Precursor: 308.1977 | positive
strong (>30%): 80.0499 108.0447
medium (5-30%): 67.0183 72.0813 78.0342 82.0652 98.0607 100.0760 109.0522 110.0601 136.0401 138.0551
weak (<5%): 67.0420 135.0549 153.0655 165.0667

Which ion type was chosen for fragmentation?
[M+H]+
Provide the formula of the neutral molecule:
C16H25N3O3
Any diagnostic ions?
100.0760 = methylene-morpholinium
Annotated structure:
O=c1cc(C(=O)NCC2CN(CC(C)C)CCO2)ccn1C
Which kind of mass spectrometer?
Bruker timsTOF Pro 2
Which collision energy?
60 eV
Collision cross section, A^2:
176.5
